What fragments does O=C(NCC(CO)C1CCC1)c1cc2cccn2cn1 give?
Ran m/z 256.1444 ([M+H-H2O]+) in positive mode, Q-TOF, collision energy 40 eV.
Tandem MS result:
90.0340:97 117.0446:999 144.0558:196 145.0398:964
